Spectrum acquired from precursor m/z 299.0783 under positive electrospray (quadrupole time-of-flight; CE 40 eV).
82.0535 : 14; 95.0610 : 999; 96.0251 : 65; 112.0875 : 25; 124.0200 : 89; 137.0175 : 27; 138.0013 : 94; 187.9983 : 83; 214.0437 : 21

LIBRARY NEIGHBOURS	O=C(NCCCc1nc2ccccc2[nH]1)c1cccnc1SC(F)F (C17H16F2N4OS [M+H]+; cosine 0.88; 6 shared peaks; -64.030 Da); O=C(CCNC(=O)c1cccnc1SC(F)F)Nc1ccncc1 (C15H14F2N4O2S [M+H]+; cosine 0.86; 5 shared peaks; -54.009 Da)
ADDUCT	[M+H]+
CANDIDATE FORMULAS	C8H16Cl2N6O2 (-0.5 ppm), C7H7F5N8 (-1.2 ppm), C12H12F2N4OS (+3.5 ppm), C7H15FN6O2S2 (+9.5 ppm); 50 CHNOPSFCl formulas within 10 ppm
FORMULA	C12H12F2N4OS
PRECURSOR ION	C12H13F2N4OS+
FRAGMENTS	187.9983 C7H4F2NOS+, 138.0013 C6H4NOS+
GROUPS	amide; thioether; pyridine; imidazole
SMILES	O=C(NCCc1ncc[nH]1)c1cccnc1SC(F)F
